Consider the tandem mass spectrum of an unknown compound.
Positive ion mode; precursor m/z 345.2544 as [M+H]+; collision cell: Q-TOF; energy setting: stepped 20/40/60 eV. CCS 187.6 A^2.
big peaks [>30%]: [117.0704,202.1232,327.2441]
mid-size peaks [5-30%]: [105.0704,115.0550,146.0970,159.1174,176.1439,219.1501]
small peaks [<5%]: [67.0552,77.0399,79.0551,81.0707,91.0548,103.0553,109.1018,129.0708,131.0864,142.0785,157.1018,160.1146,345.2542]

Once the [M+H]+ adduct is accounted for, M = 345.2544 - 1.0073 = 344.2471 Da.
Searched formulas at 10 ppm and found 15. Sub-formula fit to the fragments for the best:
C21H32N2O2 +2.2 ppm, 98%
C11H30F2N8O2 +3.3 ppm, 58%
C17H28N8 +10.0 ppm, 62%
Discriminating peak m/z 327.2441: C21H32N2O2 explains as C21H31N2O+; C17H28N8 has no candidate.
The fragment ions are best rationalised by C21H32N2O2 (delta +2.2 ppm, RDBE 7).
Product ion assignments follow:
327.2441 C21H31N2O+, loss of water (H2O)
202.1232 C13H16NO+, loss of C8H17NO
176.1439 C12H18N+, loss of C9H15NO2
159.1174 C12H15+, loss of C9H18N2O2
146.0970 C10H12N+, loss of C11H21NO2
117.0704 C9H9+, loss of C12H24N2O2
105.0704 C8H9+, loss of C13H24N2O2
Assign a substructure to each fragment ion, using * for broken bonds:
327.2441 *C1(CC)CCC(NC(=O)N2CCc3ccccc3C(C)(C)C2)CC1
202.1232 *C(=O)N1CCc2ccccc2C(C)(C)C1
176.1439 *N1CCc2ccccc2C(C)(C)C1
159.1174 *CCc1ccccc1C(C)(C)C*
The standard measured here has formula C21H32N2O2 and structure c12ccccc1CCN(C(=O)NC1CCC(O)(CC)CC1)CC2(C)C.
